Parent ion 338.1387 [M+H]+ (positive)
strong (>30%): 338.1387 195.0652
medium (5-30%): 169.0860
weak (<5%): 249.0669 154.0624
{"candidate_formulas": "C20H19NO4 (0.0 ppm), C11H21FN5O4P (-0.3 ppm), C17H20FNO5 (-3.3 ppm); 29 CHNOPSFCl formulas within 5 ppm", "formula": "C20H19NO4", "fragments": "195.0652 C10H11O4+; 169.0860 C9H13O3+; 154.0624 C8H10O3+", "smiles": "c1(OC)c(OC)cc(C(=O)Nc2ccc3ccccc3c2)cc1OC", "instrument": "Orbitrap ID-X", "collision_energy": "NCE 20%"}
